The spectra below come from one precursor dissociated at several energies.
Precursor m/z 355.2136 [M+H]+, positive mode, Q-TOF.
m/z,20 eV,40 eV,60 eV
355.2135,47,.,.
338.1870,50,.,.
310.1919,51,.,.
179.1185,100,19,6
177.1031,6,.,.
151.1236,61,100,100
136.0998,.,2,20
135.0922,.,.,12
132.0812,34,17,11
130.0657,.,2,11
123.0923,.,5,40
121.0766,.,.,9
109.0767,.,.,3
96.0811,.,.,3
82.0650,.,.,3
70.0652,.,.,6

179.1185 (C10H15N2O+) dominates at low energy and 151.1236 (C9H15N2+) at high energy.
Which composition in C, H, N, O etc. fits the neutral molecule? C20H26N4O2
Structure, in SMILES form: CCc1nn(C)c(CC)c1CC(=O)N1Cc2ccccc2CC1C(N)=O
Compound: (3S)-2-[2-(3,5-diethyl-1-methyl-1H-pyrazol-4-yl)acetyl]-1,2,3,4-tetrahydroisoquinoline-3-carboxamide
